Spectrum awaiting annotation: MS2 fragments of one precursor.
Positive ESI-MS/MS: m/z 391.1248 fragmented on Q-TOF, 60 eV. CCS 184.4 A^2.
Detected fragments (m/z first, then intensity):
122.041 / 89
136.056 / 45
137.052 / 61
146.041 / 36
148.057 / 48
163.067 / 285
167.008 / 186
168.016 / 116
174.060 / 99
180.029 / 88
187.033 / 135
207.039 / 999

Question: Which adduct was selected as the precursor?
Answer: [M+H]+
Question: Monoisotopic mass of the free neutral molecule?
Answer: 390.1162
Question: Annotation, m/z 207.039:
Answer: C10H8FN2S+
Question: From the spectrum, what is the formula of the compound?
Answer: C18H19FN4O3S
Question: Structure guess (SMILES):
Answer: CC(=O)N(c1nc(Cn2c(C(C)(C)C)noc2=O)cs1)c1ccccc1F
